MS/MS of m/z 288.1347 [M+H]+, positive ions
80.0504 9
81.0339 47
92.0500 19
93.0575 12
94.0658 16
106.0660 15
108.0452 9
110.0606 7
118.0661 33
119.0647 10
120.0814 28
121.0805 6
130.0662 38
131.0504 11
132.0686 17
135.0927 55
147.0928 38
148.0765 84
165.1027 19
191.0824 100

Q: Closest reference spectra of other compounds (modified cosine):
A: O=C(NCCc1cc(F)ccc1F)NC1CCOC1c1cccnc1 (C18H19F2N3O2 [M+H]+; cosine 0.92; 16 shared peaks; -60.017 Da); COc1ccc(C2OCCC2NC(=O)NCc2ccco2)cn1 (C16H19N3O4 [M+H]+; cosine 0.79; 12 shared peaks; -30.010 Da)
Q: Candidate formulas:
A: C7H19ClFN7O2 (+0.5 ppm), C15H17N3O3 (+1.5 ppm), C14H22ClNO3 (-4.9 ppm), C15H20ClF2N (+7.6 ppm); 28 CHNOPSFCl formulas within 10 ppm
Q: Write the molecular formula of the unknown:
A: C15H17N3O3
Q: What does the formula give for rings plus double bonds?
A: 9
Q: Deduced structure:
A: O=C(NCc1ccoc1)NC1CCOC1c1cccnc1
Q: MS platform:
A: Bruker timsTOF Pro 2
Q: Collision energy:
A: 40 eV
Q: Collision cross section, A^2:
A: 162.4
